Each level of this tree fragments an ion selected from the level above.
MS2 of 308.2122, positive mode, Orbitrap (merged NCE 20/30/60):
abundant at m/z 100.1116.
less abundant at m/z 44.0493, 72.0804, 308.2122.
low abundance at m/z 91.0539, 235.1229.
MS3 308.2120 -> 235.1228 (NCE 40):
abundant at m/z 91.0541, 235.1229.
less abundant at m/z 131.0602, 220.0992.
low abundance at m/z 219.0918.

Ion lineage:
C20H26N3+ -(C4H11N)-> C16H15N2+
ADDUCT	[M+H]+
FORMULA	C20H25N3
SMILES	CCN(CC)CCn1c(Cc2ccccc2)nc2ccccc21
NAME	RL4C6UA9R2
